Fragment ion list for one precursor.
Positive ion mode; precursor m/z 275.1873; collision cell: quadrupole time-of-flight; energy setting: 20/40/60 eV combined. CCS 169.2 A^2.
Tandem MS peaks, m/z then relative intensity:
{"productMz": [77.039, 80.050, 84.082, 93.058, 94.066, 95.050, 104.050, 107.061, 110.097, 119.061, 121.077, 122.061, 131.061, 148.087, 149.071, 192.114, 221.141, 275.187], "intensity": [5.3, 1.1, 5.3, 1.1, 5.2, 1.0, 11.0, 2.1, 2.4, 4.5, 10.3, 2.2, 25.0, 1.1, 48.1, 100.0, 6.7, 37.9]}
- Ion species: [M+H]+
- What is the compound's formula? C15H22N4O
- What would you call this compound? 4-(propan-2-yl)-N-[2-(1,2,3,6-tetrahydropyridin-1-yl)ethyl]pyrimidine-5-carboxamide
- Predicted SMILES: CC(C)c1ncncc1C(=O)NCCN1CC=CCC1
